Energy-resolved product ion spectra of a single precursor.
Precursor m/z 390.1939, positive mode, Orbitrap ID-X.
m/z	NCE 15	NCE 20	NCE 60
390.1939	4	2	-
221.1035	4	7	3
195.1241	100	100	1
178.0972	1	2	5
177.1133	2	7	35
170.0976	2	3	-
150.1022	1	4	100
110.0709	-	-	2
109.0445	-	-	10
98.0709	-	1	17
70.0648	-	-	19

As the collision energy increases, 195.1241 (C9H15N4O+) gives way to 150.1022 (C8H12N3+) as the dominant ion.
1. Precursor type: [M+H]+
2. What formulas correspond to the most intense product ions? 195.1241 C9H15N4O+; 177.1133 C9H13N4+; 150.1022 C8H12N3+; 109.0445 C7H6F+; 98.0709 C4H8N3+; 70.0648 C4H8N+
3. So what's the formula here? C19H24FN5O3
4. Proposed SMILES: Cn1ccc(N2CCCC(NC(=O)NC(CO)Cc3ccc(F)cc3)C2=O)n1
